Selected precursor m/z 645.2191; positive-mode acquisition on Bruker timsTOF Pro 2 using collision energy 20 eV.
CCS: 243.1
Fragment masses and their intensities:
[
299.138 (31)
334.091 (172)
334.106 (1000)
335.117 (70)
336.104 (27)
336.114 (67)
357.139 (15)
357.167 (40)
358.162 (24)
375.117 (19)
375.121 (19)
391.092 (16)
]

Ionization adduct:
[2M+Na]+
Enter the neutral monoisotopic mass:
311.1158
Provide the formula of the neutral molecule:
C18H17NO4
MS2 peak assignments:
334.106 C18H17NNaO4+
